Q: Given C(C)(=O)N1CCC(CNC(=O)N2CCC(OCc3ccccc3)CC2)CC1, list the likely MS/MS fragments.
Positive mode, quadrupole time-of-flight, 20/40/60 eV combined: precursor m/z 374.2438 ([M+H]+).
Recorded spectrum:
84.0816|8.0 = C5H10N+
91.0553|100.0 = C7H7+
98.0975|2.9 = C6H12N+
139.1238|3.3 = C8H15N2+
141.1030|13.1 = C7H13N2O+
155.1188|5.0 = C8H15N2O+
174.1285|30.6 = C12H16N+
183.1135|32.6 = C9H15N2O2+
192.1393|44.8 = C12H18NO+
231.1502|2.4 = C14H19N2O+
247.1811|3.7 = C15H23N2O+
266.1874|6.2 = C14H24N3O2+
282.1816|3.3 = C14H24N3O3+
374.2447|51.3 = C21H32N3O3+
